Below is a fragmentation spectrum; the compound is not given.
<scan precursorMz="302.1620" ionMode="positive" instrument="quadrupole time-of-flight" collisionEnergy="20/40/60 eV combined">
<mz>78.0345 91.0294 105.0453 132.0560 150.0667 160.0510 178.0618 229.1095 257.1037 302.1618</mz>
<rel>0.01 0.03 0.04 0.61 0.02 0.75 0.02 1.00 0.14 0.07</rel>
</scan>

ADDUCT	[M+H]+
FORMULA	C15H19N5O2
SMILES	C1CCC(C(=O)N(C)C)N1C(=O)c1ccnc2c1ncn2C
